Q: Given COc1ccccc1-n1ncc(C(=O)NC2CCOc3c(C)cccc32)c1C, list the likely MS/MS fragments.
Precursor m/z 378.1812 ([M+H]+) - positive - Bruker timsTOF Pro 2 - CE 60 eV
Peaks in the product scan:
mz,intensity,formula
77.0393,23,C6H5+
91.0549,27,C7H7+
117.0705,10,C9H9+
119.0862,37,C9H11+
130.0663,11,C9H8N+
132.0575,16,C7H6N3+
133.0533,33,C8H7NO+
145.0768,65,C9H9N2+
146.0607,17,C9H8NO+
147.0742,36,
148.0765,100,C9H10NO+
157.0769,34,C10H9N2+
171.0562,12,C10H7N2O+
172.0648,61,C10H8N2O+
173.0714,49,C10H9N2O+
174.0790,99,C10H10N2O+
188.0823,10,C10H10N3O+
189.1031,34,C11H13N2O+
200.0608,95,
215.0824,17,C12H11N2O2+
CCS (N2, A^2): 199.2
